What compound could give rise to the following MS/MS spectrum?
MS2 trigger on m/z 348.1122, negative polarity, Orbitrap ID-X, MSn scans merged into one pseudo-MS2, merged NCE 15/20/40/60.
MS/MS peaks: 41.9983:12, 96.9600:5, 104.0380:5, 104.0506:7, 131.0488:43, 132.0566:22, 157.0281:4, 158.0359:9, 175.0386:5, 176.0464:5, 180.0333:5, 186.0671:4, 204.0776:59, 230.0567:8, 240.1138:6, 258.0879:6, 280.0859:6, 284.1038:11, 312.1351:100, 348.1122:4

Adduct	[M+Cl]-
Formula	C17H19N3O3
Smiles	O=C(Nc1ccn2ncc(C(=O)OCC)c2c1)C1CC=CCC1
